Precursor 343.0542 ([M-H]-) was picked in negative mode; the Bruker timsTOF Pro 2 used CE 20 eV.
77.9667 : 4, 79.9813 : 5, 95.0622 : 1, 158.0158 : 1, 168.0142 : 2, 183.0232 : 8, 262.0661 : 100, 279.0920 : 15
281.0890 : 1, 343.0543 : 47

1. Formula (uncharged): C12H16N4O4S2
2. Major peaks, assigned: 262.0661 C12H12N3O2S-; 183.0232 C7H7N2O2S-; 79.9813 H2NO2S-
3. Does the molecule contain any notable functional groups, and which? aniline nitrogen; sulfonamide; benzene ring; pyrazole
4. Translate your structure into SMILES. Cc1n[nH]c(C)c1S(=O)(=O)Nc1ccc(CS(N)(=O)=O)cc1
5. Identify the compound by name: 3,5-dimethyl-N-[4-(sulfamoylmethyl)phenyl]-1H-pyrazole-4-sulfonamide
